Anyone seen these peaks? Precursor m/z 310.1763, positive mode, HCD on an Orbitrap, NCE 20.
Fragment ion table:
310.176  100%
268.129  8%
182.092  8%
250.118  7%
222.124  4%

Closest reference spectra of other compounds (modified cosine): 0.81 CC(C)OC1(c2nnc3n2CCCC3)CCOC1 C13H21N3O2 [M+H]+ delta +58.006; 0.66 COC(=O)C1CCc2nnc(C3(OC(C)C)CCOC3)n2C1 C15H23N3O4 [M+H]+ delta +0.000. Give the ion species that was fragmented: [M+H]+. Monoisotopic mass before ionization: 309.1689. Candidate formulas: C15H23N3O4 (+0.5 ppm), C8H20F5N7 (-3.3 ppm), C13H28NO5P (-4.8 ppm), C16H24FN3S (+4.9 ppm); 11 CHNOPSFCl formulas within 5 ppm. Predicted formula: C15H23N3O4. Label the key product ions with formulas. 268.129 C12H18N3O4+; 250.118 C12H16N3O3+; 182.092 C8H12N3O2+. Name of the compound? methyl 3-[3-(propan-2-yloxy)oxolan-3-yl]-5H,6H,7H,8H-[1,2,4]triazolo[4,3-a]pyridine-7-carboxylate. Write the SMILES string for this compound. COC(=O)C1CCn2c(nnc2C2(OC(C)C)CCOC2)C1.
